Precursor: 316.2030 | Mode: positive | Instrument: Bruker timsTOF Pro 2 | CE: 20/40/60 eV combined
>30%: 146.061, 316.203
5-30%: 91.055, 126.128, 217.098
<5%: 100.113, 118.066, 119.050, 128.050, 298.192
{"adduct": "[M+H]+", "candidate_formulas": "C13H28F3N3S (+0.4 ppm), C18H25N3O2 (+3.3 ppm), C11H22FN9O (+8.2 ppm), C23H25N (-9.4 ppm); 19 CHNOPSFCl formulas within 10 ppm", "formula": "C18H25N3O2", "fragments": "217.098 C12H13N2O2+, 146.061 C9H8NO+, 91.055 C7H7+", "smiles": "CC1(C)CCN(CCNC(=O)CN2Cc3ccccc3C2=O)C1", "name": "N-[2-(3,3-dimethylpyrrolidin-1-yl)ethyl]-2-(1-oxo-2,3-dihydro-1H-isoindol-2-yl)acetamide"}
